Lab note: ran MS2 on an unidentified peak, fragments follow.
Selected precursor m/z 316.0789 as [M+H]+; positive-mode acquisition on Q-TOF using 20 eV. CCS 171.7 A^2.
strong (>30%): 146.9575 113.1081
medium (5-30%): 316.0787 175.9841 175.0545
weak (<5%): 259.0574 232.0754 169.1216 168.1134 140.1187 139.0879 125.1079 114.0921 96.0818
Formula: C12H17N3O3S2
Smiles: CC(C)CCc1noc(CNS(=O)(=O)c2cccs2)n1
